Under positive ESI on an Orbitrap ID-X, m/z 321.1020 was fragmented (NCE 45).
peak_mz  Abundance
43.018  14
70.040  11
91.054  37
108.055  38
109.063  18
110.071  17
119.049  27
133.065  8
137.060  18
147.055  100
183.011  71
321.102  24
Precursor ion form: [M+H]+
Formula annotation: C14H16N4O3S
Note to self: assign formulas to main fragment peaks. 183.011 C8H7O3S+; 119.049 C8H7O+; 109.063 C5H7N3+; 108.055 C5H6N3+; 91.054 C7H7+
Putative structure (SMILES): CC(=O)c1ccc(S(=O)(=O)N2CC(Cn3cncn3)C2)cc1
